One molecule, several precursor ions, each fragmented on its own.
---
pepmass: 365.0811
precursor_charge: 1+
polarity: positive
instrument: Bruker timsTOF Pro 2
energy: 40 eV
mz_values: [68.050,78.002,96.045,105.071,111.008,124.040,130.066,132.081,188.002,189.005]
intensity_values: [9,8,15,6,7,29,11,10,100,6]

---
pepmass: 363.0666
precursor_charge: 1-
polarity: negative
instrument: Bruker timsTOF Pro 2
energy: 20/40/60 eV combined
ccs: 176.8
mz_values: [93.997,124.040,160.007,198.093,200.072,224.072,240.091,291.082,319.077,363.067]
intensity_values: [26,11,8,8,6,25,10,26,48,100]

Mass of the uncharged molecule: 364.0738 from 365.0811 as [M+H]+; 364.0739 from 363.0666 as [M-H]-.
Determine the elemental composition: C16H16N2O6S. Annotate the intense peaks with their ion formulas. from the [M-H]- precursor, 319.077 C15H15N2O4S-; 291.082 C14H15N2O3S-; 224.072 C14H10NO2-; 124.040 C6H6NO2-; 93.997 CH4NO2S-. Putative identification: 2-[5-(methylsulfamoyl)furan-2-carbonyl]-1,2,3,4-tetrahydroisoquinoline-3-carboxylic acid. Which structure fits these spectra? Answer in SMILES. CNS(=O)(=O)c1ccc(C(=O)N2Cc3ccccc3CC2C(=O)O)o1.
